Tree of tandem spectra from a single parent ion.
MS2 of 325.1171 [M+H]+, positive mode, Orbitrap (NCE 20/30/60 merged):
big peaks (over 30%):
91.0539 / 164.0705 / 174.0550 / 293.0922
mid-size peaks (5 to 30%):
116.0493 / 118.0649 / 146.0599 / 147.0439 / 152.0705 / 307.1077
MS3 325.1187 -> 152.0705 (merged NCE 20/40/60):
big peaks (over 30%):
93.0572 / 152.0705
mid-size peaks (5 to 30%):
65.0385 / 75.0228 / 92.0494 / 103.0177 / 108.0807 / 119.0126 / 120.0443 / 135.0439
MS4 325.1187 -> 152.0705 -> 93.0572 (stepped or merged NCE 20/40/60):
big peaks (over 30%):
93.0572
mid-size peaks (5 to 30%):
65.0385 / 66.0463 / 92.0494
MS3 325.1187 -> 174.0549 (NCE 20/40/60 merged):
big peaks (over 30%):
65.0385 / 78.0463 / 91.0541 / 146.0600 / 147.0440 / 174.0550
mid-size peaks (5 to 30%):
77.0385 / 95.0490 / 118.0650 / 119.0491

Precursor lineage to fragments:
C18H17N2O4+ -(C10H7NO2)-> C8H10NO2+ -(C2H3O2)-> C6H7N+
C18H17N2O4+ -(C8H9NO2)-> C10H8NO2+
formula	C18H16N2O4
smiles	COC(=O)c1cccc(NC(=O)Cc2noc3ccc(C)cc23)c1
